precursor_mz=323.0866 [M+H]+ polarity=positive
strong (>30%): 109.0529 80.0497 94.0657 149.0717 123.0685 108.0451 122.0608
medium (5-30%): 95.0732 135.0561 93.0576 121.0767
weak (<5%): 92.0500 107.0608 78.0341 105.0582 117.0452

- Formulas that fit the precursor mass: C15H15FN2O3S (+1.8 ppm), C13H17F3N2S2 (+2.5 ppm), C15H18N2O2S2 (-5.1 ppm), C10H13F3N6OS (-9.4 ppm); 84 CHNOPSFCl formulas within 10 ppm
- Anyone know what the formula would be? C15H15FN2O3S
- Main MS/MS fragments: 95.0732 C6H9N+; 94.0657 C6H8N+; 93.0576 C6H7N+; 92.0500 C6H6N+; 80.0497 C5H6N+
- Functional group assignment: sulfonamide; benzene ring; pyridine; aryl fluoride
- Connectivity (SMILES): Cc1cnc2c(c1)N(S(=O)(=O)c1cc(F)ccc1C)CCO2
- Which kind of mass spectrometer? Bruker timsTOF Pro 2
- CE: 60 eV
- CCS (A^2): 167.8
